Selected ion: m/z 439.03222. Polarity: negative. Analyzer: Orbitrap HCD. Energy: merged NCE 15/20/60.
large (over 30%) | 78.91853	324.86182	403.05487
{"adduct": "[M+Cl]-", "neutral_mass": "404.0637", "formula": "C21H17BrN4", "fragments": "403.05487 C21H16BrN4-, 78.91853 Br-", "smiles": "Cc1ccc(Nc2nnc(Cc3ccncc3)c3ccccc23)cc1Br"}
